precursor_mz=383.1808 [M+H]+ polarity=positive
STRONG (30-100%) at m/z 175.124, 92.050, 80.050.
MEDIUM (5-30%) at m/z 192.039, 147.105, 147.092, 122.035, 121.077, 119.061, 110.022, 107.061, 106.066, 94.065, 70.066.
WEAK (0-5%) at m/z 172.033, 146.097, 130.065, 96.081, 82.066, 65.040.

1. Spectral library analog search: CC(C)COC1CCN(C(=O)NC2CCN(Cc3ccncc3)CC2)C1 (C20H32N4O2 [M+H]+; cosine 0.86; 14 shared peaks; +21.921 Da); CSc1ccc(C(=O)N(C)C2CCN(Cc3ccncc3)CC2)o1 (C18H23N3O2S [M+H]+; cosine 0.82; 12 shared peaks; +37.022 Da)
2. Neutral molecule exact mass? 382.1729
3. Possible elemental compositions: C17H21F3N6O (+1.6 ppm), C11H24ClFN10O2 (-5.5 ppm), C14H27F5N2O2S (+5.7 ppm); 86 CHNOPSFCl formulas within 10 ppm
4. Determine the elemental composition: C17H21F3N6O
5. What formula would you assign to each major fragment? 192.039 C6H5F3N3O+, 122.035 C5H4N3O+, 121.077 C7H9N2+, 119.061 C7H7N2+, 106.066 C7H8N+, 94.065 C6H8N+, 92.050 C6H6N+, 70.066 C4H8N+
6. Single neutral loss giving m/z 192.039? C11H17N3
7. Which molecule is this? 1-{1-[(pyridin-4-yl)methyl]piperidin-4-yl}-3-[1-(2,2,2-trifluoroethyl)-1H-pyrazol-4-yl]urea
8. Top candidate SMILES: N(C(=O)Nc1cnn(CC(F)(F)F)c1)C1CCN(Cc2ccncc2)CC1
9. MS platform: Bruker timsTOF Pro 2
10. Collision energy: 60 eV
11. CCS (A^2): 190.7
